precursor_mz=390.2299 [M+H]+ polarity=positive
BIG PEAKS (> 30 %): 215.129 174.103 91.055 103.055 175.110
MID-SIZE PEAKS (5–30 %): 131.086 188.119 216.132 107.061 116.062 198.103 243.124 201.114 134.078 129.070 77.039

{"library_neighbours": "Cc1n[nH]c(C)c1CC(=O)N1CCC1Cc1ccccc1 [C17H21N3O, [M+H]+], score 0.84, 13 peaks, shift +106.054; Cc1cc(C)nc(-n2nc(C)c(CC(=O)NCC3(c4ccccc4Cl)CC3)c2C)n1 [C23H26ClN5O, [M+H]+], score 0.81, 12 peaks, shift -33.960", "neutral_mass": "389.2216", "formula": "C23H27N5O", "rdbe": "13", "smiles": "Cc1cc(C)nc(-n2nc(C)c(CC(=O)NC3(c4ccccc4)CCC3)c2C)n1", "instrument": "Bruker timsTOF Pro 2", "collision_energy": "60 eV", "ccs": "203.3"}
